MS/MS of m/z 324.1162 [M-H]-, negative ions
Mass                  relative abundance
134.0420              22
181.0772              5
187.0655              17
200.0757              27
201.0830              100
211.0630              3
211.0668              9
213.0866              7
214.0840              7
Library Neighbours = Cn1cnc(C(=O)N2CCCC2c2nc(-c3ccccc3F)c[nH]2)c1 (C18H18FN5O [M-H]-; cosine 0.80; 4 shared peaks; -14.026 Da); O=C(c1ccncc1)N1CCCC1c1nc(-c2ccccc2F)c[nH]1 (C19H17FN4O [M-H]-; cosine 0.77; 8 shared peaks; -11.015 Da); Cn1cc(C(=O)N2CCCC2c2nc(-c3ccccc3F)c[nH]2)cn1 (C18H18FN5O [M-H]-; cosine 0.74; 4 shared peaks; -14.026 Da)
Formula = C18H16FN3O2
Smiles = O=C(c1ccco1)N1CCCC1c1nc(-c2ccccc2F)c[nH]1
Instrument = Bruker timsTOF Pro 2
Collision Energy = 60 eV
Ccs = 177.5
